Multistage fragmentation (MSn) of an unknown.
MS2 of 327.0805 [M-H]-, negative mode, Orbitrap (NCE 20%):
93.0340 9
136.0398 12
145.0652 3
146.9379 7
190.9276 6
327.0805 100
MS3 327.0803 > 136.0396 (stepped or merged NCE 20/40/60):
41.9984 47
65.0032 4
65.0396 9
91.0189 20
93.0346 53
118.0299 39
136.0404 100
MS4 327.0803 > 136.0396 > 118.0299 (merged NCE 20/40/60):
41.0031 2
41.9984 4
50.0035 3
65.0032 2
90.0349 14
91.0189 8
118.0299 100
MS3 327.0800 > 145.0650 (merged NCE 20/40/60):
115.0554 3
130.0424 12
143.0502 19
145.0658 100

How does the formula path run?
C17H15N2O3S- -(C10H9NOS)-> C7H6NO2- -(H2O)-> C7H4NO-
C17H15N2O3S- -(C7H6N2O2S)-> C10H9O-
Q: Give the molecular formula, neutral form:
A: C17H16N2O3S
Q: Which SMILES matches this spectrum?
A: O=C(NN=Cc1cccc(OC2CSC2)c1)c1ccccc1O
